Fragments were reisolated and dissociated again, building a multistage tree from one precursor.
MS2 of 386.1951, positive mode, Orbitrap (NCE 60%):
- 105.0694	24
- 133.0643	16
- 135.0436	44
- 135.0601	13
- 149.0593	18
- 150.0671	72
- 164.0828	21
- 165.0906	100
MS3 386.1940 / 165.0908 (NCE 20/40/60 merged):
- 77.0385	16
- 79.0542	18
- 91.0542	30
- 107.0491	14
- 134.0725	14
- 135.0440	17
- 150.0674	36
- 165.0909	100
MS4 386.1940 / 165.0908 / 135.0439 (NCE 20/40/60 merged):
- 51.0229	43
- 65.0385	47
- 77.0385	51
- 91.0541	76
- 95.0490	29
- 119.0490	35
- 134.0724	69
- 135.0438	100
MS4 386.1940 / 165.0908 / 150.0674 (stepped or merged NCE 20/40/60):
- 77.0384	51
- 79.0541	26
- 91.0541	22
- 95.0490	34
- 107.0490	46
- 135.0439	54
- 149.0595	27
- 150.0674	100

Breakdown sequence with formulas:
C22H28NO5+, minus C12H15NO3 gives C10H13O2+, minus C2H6 gives C8H7O2+
C22H28NO5+, minus C12H15NO3 gives C10H13O2+, minus CH3 gives C9H10O2+
ADDUCT: [M+H]+
FORMULA: C22H27NO5
SMILES: COc1ccc(CCNC(=O)COc2cccc3c2OC(C)(C)C3)cc1OC
